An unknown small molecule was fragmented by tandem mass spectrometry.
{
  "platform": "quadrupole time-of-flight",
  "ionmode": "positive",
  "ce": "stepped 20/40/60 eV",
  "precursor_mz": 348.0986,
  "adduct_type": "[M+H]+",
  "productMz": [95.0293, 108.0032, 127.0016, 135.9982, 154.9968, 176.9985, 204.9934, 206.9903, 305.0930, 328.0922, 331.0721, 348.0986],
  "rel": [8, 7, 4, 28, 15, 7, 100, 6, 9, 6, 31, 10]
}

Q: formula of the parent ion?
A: C14H17F3N3O2S+
Q: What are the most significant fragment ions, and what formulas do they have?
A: 331.0721 C14H14F3N2O2S+, 305.0930 C13H16F3N2OS+, 204.9934 C8H4F3OS+
Q: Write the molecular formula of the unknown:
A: C14H16F3N3O2S
Q: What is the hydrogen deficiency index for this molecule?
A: 7
Q: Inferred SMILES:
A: NC(=O)N1CCCN(C(=O)c2ccccc2SC(F)(F)F)CC1
